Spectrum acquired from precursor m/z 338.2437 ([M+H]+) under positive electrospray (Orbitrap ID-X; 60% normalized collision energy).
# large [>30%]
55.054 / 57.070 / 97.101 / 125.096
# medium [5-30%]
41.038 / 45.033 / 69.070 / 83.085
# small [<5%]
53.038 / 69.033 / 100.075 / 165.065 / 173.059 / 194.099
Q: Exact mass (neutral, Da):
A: 337.2365
Q: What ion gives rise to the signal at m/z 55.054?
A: C4H7+
Q: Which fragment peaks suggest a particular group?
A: 57.070 = butyl cation
Q: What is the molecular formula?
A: C18H31N3O3
Q: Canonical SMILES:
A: CC(C)COC(C)c1noc(CN(C)C(=O)C2C(C)(C)C2(C)C)n1
